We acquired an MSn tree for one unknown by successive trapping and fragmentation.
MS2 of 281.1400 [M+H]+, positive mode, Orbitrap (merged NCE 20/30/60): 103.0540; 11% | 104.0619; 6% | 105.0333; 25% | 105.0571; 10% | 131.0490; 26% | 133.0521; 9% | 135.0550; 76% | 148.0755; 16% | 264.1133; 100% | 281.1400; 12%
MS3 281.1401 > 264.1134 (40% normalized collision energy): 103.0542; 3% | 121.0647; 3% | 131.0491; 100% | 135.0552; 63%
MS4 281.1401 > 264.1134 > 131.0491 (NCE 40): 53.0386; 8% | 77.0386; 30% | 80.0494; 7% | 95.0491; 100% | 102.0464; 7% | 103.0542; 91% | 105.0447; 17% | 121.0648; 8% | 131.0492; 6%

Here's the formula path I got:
C16H17N4O+ -(H3N)-> C16H14N3O+ -(C7H7N3)-> C9H7O+
1. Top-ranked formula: C16H16N4O
2. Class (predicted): Pyrrolopyridines
3. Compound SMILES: c1(NC(=O)c2ccc(C(C)N)cc2)ccnc2[nH]ccc12
